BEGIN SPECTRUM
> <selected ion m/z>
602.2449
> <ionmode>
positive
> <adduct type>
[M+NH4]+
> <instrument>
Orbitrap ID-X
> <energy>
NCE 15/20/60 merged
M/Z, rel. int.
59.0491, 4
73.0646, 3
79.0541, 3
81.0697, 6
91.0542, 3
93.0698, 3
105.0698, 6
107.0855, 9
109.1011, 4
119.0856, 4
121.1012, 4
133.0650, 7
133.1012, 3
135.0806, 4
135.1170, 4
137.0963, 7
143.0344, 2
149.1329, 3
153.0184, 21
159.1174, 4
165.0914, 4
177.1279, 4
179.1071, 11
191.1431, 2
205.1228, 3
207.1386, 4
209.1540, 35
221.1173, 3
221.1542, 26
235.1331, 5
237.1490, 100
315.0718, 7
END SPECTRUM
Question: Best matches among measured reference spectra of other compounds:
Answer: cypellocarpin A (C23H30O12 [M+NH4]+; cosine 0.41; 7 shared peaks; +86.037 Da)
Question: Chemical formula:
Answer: C27H36O14
Question: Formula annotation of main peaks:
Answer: 237.1490 C14H21O3+; 221.1542 C14H21O2+; 209.1540 C13H21O2+; 179.1071 C11H15O2+; 153.0184 C7H5O4+
Question: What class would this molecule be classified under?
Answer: Benzenoids > Benzene and substituted derivatives > Benzoic acids and derivatives
Question: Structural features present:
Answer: ester; ketone; phenol; alcohol; glycoside; benzene ring
Question: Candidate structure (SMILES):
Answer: CC(C)(O)C=C1C(=O)C(C)(C)C(=O)C(C)(C)C1(O)OC1OC(COC(=O)c2cc(O)c(O)c(O)c2)C(O)C(O)C1O
